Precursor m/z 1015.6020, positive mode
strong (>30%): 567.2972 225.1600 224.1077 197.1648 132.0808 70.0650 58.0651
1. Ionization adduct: [M+H]+
2. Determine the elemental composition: C58H78N8O8
3. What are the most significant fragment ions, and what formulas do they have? 567.2972 C34H39N4O4+, 225.1600 C12H21N2O2+, 197.1648 C11H21N2O+, 70.0650 C4H8N+, 58.0651 C3H8N+
4. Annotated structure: CNC(C)C(=O)NC(C(=O)N1CCCC1C(=O)NC1c2ccccc2CC1OCC#CC#CCOC1Cc2ccccc2C1NC(=O)C1CCCN1C(=O)C(NC(=O)C(C)NC)C1CCCCC1)C1CCCCC1
5. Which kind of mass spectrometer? Orbitrap ID-X
6. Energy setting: NCE 30
